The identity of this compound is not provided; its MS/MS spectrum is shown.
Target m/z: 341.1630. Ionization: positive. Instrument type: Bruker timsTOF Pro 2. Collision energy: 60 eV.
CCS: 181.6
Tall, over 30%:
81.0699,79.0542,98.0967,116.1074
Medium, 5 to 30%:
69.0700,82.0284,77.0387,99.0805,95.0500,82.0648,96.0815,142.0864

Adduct [M+H]+ -> M = 341.1630 - 1.0073 = 340.1557 Da
Taking C17H25ClN2O3 from the 47 candidates at 10 ppm (+1.0 ppm error, RDBE 6).
Formulas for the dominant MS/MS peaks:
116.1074 C6H14NO+, loss of C11H12ClNO2
99.0805 C6H11O+, loss of C11H15ClN2O2
98.0967 C6H12N+, loss of C11H14ClNO3
95.0500 C6H7O+, loss of C11H19ClN2O2
82.0284 C4H4NO+, loss of C13H22ClNO2
81.0699 C6H9+, loss of C11H17ClN2O3
79.0542 C6H7+, loss of C11H19ClN2O3
77.0387 C6H5+, loss of C11H21ClN2O3; phenyl
69.0700 C5H9+, loss of C12H17ClN2O3
Each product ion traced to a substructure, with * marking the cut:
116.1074 *N1CCC(CO)CC1
99.0805 *CCC(CO)CC*
98.0967 *CC1CCN(*)CC1
95.0500 *Oc1ccccc1*
Identification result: N-[2-(2-chlorophenoxy)butyl]-4-(hydroxymethyl)piperidine-1-carboxamide (C17H25ClN2O3) with SMILES C1CN(C(=O)NCC(CC)Oc2ccccc2Cl)CCC1CO.
